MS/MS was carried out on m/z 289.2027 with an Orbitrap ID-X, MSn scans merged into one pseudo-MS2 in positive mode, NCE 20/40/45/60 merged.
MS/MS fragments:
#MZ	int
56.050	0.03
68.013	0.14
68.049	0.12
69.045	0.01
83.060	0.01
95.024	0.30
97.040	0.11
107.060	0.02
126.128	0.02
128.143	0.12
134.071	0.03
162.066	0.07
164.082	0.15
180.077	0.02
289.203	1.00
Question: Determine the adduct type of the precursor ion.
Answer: [M+H]+
Question: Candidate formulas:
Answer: C16H24N4O (+1.4 ppm), C13H25FN4O2 (-2.5 ppm), C16H32S2 (+3.1 ppm), C14H29N2O2P (-4.3 ppm), C15H29ClN2O (-4.9 ppm)
Question: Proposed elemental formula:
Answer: C16H24N4O
Question: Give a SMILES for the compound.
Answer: C1(c2ncc(C(=O)N3CCC(C)(CC)CC3)c(N)n2)CC1
